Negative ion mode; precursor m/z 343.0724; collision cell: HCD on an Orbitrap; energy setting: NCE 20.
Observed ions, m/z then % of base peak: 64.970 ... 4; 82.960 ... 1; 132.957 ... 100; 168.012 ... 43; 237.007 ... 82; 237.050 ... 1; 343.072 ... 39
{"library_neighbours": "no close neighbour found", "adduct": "[M-H]-", "candidate_formulas": "C8H18ClF4N4O2P (+1.4 ppm), C10H18F2N4O3S2 (+2.4 ppm), C15H15F3N2O2S (-2.8 ppm), C13H14F6N2S (+4.3 ppm), C10H18F5O5P (-4.4 ppm); 58 CHNOPSFCl formulas within 5 ppm", "formula": "C15H15F3N2O2S", "groups": "primary amine, sulfonamide, benzene ring, trifluoromethyl", "smiles": "NC(c1ccccc1)C(NS(=O)(=O)C(F)(F)F)c1ccccc1"}
